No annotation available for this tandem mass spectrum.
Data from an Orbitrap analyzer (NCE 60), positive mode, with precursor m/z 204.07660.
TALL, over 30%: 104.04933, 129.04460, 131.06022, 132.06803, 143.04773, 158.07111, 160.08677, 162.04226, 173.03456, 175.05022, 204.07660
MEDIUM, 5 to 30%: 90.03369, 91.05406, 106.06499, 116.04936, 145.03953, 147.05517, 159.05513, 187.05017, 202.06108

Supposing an [M+H]+ ion, M works out to 204.07660 - 1.0073 = 203.0693 Da.
Only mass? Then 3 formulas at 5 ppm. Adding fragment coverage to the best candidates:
C10H9N3O2 -0.8 ppm, 100%
C7H13ClF3N +2.3 ppm, 0%
C5H10ClN7 +3.5 ppm, 0%
Anyone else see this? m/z 131.06022 fits C8H7N2+ from C10H9N3O2 but nothing from C5H10ClN7.
Taking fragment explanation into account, C10H9N3O2 ranks highest (-0.8 ppm; RDBE 8).
Fragment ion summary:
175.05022 C9H7N2O2+, loss of CH3N
173.03456 C9H5N2O2+, loss of methylamine (CH5N)
160.08677 C9H10N3+, loss of carbon dioxide (CO2)
159.05513 C9H7N2O+, loss of CH3NO
158.07111 C9H8N3+, loss of formic acid (or H2O + CO) (CH2O2)
145.03953 C8H5N2O+, loss of C2H5NO
143.04773 C8H5N3+, loss of C2H5O2
131.06022 C8H7N2+, loss of C2H3NO2
129.04460 C8H5N2+, loss of C2H5NO2
Fragmentation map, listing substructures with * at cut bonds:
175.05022 *c1ncnc2cc(C(=O)O)ccc12
173.03456 *c1ncnc2cc(C(=O)O)ccc12
160.08677 *c1ccc2c(NC)ncnc2c1
159.05513 *C(=O)c1ccc2c(*)ncnc2c1
So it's CNc1ncnc2cc(C(=O)O)ccc12, which fits C10H9N3O2.
Similar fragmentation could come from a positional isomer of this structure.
